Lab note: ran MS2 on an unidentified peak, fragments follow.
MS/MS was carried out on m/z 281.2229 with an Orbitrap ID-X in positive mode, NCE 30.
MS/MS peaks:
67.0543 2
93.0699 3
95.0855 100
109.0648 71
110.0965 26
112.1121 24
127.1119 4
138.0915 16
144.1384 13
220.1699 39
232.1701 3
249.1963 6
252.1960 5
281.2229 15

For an [M+H]+ ion, the uncharged species has mass 281.2229 - 1.0073 = 280.2156 Da.
Candidate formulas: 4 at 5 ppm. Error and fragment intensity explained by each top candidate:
C9H28N8S -0.5 ppm, 8%
C16H28N2O2 +1.9 ppm, 99%
C13H29FN2O3 -2.1 ppm, 4%
C11H29ClN6 +5.0 ppm, 13%
m/z 109.0648 fits C16H28N2O2 (as C7H9O+) and rules out C11H29ClN6.
Result: C16H28N2O2 explains the most MS/MS signal at +1.9 ppm, RDBE 4.
Explained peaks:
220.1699 C14H22NO+, loss of C2H7NO
144.1384 C8H18NO+, loss of C8H11NO
138.0915 C8H12NO+, loss of C8H17NO
112.1121 C7H14N+, loss of C9H15NO2
110.0965 C7H12N+, loss of C9H17NO2
109.0648 C7H9O+, loss of C9H20N2O
95.0855 C7H11+, loss of C9H18N2O2
Our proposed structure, C1CC(OC)CCC1CNC(=O)C1NCC12CCCC2, matches the formula C16H28N2O2.
